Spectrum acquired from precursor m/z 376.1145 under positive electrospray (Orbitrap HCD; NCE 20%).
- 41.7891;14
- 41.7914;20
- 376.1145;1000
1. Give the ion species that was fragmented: [M+H]+
2. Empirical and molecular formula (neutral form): C23H15F2NO2
